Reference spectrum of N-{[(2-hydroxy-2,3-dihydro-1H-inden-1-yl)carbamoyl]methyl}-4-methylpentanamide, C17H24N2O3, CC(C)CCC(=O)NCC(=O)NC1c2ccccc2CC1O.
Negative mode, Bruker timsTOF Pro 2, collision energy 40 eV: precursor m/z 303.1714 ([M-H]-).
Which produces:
# S [30-100%]
187.0879 [C11H11N2O-] 285.1574
# M [5-30%]
73.0409 [C2H5N2O-] 130.0648 [C9H8N-] 156.0434
# W [0-5%]
186.0563 [C11H8NO2-]
CCS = 182.2
